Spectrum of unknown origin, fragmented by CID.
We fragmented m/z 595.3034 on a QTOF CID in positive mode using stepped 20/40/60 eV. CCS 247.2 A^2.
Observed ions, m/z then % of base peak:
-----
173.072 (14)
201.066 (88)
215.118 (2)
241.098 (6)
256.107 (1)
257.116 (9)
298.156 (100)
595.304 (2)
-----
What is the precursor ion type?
[2M+H]+
Elemental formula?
C17H19N3O2
Give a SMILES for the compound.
C=CCN(CC=C)C(=O)c1cccc(-n2c(C)c[nH]c2=O)c1
